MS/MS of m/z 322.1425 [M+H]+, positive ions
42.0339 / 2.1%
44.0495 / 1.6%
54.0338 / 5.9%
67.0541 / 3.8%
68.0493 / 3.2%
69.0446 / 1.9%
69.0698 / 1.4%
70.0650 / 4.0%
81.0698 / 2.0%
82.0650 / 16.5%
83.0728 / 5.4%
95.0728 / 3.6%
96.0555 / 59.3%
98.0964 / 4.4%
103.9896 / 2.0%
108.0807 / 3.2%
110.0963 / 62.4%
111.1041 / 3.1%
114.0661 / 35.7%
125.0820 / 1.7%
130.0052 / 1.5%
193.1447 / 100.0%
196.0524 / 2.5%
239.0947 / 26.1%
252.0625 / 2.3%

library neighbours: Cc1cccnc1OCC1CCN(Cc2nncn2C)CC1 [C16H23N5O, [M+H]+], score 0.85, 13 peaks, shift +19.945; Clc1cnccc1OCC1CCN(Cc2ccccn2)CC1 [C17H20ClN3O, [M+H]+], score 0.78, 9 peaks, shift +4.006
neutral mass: 321.1356
formula: C15H20ClN5O
groups: tertiary amine; pyridine; piperidine; aryl chloride
smiles: Cn1ncnc1CN1CCC(COc2ccncc2Cl)CC1
instrument: Orbitrap ID-X
collision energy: NCE 60
